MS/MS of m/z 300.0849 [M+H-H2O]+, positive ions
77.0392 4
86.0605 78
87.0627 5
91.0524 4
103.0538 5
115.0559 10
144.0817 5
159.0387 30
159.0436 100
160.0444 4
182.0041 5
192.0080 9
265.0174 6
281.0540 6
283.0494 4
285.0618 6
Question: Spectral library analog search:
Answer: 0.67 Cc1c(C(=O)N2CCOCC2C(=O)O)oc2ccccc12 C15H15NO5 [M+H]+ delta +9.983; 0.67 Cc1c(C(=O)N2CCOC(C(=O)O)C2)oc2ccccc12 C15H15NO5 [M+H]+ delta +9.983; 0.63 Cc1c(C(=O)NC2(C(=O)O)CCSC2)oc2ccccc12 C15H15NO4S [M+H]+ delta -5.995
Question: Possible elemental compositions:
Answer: C14H14F3NO4 (+2.2 ppm), C11H16ClN5O4 (-2.8 ppm), C12H19N3O3S2 (+4.4 ppm), C8H15F3N5O3P (+5.4 ppm), C20H12FNO2 (+9.4 ppm); 61 CHNOPSFCl formulas within 10 ppm
Question: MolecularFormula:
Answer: C14H14F3NO4
Question: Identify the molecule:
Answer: 4-{2-[4-(trifluoromethyl)phenyl]acetyl}morpholine-3-carboxylic acid
Question: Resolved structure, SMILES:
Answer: O=C(O)C1COCCN1C(=O)Cc1ccc(C(F)(F)F)cc1
Question: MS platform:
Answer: Bruker timsTOF Pro 2
Question: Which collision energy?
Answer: 40 eV
Question: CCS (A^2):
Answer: 161.6
